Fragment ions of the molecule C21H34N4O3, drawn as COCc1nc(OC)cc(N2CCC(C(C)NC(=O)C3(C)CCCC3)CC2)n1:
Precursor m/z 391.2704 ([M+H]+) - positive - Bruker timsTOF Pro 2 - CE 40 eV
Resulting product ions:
81.071,0.027  83.086,0.747  110.097,0.079  152.083,0.058  168.077,0.025  182.093,0.167  196.109,0.083  232.145,0.150  234.161,0.043  250.156,0.032  251.188,0.021  264.172,0.394  277.166,0.036  281.198,0.324  359.246,0.040  391.271,1.000
Ion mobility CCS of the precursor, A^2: 200.2
